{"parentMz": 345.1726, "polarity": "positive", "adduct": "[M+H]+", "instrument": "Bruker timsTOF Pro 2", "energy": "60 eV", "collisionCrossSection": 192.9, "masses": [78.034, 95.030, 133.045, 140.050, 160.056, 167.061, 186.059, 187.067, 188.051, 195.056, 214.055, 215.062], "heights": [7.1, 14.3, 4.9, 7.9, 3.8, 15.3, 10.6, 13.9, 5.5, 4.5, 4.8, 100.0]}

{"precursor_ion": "C18H22FN4O2+", "fragments": "215.062 C12H8FN2O+, 167.061 C11H7N2+, 95.030 C6H4F+", "formula": "C18H21FN4O2", "rdbe": "10", "smiles": "CC(C)(C)NC(=O)CNC(=O)c1cccnc1Nc1cccc(F)c1"}
